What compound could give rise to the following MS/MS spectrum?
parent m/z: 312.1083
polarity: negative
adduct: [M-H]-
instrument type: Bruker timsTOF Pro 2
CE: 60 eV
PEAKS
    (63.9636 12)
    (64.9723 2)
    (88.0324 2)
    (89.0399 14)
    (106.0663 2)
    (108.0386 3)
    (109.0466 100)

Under [M-H]-, neutral M equals 312.1083 + 1.0073 = 313.1156 Da.
Against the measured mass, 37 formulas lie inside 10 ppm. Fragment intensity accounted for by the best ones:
C15H20FNO3S +2.5 ppm, 100%
C13H17F2N5S -5.4 ppm, 91%
C9H21FN5O2PS +5.8 ppm, 100%
C8H17F2N7O2S +7.4 ppm, 100%
Fragment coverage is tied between C15H20FNO3S and C8H17F2N7O2S; the assignment is C15H20FNO3S (+2.5 ppm, RDBE 6).
Here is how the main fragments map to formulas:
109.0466 C7H6F-, loss of C8H13NO3S
108.0386 C7H5F-, loss of C8H14NO3S
89.0399 C7H5-, loss of C8H14FNO3S
63.9636 O2S-, loss of C15H19FNO
Formula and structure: C15H20FNO3S; COC1CC(NS(=O)(=O)Cc2cccc(F)c2)C12CCC2
